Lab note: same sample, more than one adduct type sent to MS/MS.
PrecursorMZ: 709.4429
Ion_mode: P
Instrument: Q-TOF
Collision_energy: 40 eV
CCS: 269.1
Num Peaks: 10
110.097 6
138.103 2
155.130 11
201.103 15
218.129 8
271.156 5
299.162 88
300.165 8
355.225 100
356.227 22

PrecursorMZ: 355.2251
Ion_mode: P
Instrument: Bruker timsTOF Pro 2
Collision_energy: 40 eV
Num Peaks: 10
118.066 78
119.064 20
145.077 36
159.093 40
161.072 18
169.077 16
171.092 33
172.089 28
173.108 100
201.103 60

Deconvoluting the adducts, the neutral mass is 354.2178 from 709.4429 as [2M+H]+; 354.2178 from 355.2251 as [M+H]+.
{"formula": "C19H26N6O", "fragments": "from the [M+H]+ precursor, 201.103 C12H13N2O+; 173.108 C11H13N2+; 159.093 C10H11N2+; 145.077 C9H9N2+; 118.066 C8H8N+", "smiles": "CC(C)(C)n1cc(CNC2CC(=O)N(C3CC3)C2c2cccnc2)nn1"}
